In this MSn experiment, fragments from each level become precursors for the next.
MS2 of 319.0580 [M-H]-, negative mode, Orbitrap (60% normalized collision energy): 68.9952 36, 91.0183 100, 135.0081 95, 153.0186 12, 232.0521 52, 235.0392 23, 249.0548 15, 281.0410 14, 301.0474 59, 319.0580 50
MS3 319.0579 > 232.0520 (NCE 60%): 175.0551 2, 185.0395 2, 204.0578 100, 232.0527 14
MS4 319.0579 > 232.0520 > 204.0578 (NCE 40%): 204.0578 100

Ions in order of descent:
C17H10F3O3- -(CH2F3O)-> C16H8O2- -(CO)-> C15H8O-
formula	C17H11F3O3
smiles	Cc1ccccc1-c1c(C(F)(F)F)oc2cc(O)ccc2c1=O
